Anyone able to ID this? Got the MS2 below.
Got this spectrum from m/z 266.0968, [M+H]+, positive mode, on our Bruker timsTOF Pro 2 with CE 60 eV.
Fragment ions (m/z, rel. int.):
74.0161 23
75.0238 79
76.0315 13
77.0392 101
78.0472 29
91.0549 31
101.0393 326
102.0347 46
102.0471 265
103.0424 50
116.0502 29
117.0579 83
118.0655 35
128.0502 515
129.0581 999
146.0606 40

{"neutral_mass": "265.0885", "fragments": "129.0581 C9H7N+, 128.0502 C9H6N+, 77.0392 C6H5+", "diagnostic_ions": "77.0392 = phenyl", "formula": "C12H15N3O2S", "smiles": "NCCCNS(=O)(=O)c1cccc2cnccc12"}
